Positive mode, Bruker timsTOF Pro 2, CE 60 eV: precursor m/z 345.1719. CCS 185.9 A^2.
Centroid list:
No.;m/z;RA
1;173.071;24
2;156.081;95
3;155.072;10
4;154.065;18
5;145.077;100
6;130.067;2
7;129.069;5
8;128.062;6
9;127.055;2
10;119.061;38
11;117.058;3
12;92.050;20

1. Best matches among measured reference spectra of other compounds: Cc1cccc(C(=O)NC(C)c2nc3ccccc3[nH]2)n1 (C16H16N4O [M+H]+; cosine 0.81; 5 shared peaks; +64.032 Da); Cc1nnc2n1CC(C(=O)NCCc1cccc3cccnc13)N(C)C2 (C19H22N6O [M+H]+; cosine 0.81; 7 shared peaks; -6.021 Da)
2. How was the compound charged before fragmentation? [M+H]+
3. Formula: C21H20N4O
4. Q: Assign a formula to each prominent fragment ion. 173.071 C10H9N2O+; 156.081 C11H10N+; 155.072 C11H9N+; 154.065 C11H8N+; 145.077 C9H9N2+; 119.061 C7H7N2+
5. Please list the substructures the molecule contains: amide; benzene ring; pyridine; imidazole
6. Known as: 2-{8-methylimidazo[1,2-a]pyridin-2-yl}-N-[2-(quinolin-8-yl)ethyl]acetamide
7. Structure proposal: Cc1cccn2cc(CC(=O)NCCc3cccc4cccnc34)nc12
